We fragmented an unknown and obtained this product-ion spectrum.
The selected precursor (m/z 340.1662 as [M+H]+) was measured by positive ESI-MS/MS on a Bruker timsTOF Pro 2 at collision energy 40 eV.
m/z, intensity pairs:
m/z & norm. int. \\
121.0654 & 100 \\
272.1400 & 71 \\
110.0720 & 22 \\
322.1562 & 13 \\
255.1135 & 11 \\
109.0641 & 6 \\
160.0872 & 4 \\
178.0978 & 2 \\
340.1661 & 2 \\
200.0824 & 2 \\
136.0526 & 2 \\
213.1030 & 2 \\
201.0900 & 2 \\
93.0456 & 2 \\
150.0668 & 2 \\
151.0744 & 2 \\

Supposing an [M+H]+ ion, M works out to 340.1662 - 1.0073 = 339.1589 Da.
Accurate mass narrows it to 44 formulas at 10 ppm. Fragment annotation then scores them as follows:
C12H21N9OS -0.2 ppm, 100%
C19H21N3O3 +1.9 ppm, 100%
C17H26NO4P -3.0 ppm, 100%
C13H22N7O2P +4.9 ppm, 100%
Coverage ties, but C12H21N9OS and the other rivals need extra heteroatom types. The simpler C19H21N3O3 is right (+1.9 ppm; RDBE 11).
Annotated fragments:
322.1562 C19H20N3O2+, loss of water (H2O)
272.1400 C15H18N3O2+, loss of C4H4O
255.1135 C15H15N2O2+, loss of C4H7NO
121.0654 C8H9O+, loss of C11H13N3O2; methoxybenzyl
110.0720 C5H8N3+, loss of C14H14O3
These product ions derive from c1(NC(=O)CCc2ccc(OC)cc2)ccc(NC(=O)C2CC2)nc1, molecular formula C19H21N3O3.
